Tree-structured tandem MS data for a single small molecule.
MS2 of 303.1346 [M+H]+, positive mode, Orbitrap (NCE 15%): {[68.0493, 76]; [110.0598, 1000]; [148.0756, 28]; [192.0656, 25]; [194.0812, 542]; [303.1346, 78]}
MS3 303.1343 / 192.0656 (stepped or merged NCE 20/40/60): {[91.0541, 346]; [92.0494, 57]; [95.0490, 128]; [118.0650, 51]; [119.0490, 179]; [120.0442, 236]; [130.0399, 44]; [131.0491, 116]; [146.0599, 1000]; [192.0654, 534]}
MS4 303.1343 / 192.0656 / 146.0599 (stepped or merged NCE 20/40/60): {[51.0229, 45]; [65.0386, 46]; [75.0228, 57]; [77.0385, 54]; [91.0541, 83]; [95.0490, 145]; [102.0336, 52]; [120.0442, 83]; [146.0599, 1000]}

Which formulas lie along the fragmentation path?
C16H19N2O4+, minus C6H9NO gives C10H10NO3+, minus CH2O2 gives C9H8NO+
- What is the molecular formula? C16H18N2O4
- Write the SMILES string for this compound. Cc1noc(C)c1CN1CCOc2ccccc2C1C(=O)O
